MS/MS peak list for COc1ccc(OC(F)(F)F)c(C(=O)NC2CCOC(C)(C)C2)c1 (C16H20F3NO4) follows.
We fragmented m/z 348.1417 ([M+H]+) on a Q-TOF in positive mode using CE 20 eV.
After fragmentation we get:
>30%: m/z 95.086 [C7H11+], 219.027 [C9H6F3O3+], 236.054 [C9H9F3NO3+], 292.080 [C12H13F3NO4+]
5-30%: m/z 113.097 [C7H13O+], 216.048, 348.142 [C16H21F3NO4+]
<5%: m/z 196.040 [C9H7FNO3+]
